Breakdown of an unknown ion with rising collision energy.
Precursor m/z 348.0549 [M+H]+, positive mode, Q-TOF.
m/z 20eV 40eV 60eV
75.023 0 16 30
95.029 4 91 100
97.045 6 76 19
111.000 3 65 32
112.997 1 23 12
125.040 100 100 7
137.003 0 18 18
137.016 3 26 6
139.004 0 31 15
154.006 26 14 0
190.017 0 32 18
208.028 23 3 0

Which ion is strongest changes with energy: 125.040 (C7H6FO+) at the low end, 95.029 (C6H4F+) at the high end.
Fragments: 208.028 C9H7ClN3O+; 125.040 C7H6FO+; 111.000 C6H4Cl+; 97.045 C6H6F+; 95.029 C6H4F+; 75.023 C6H3+
Formula: C16H11ClFN3O3
Smiles: O=C(COc1ccc(F)cc1)Nc1nonc1-c1ccc(Cl)cc1
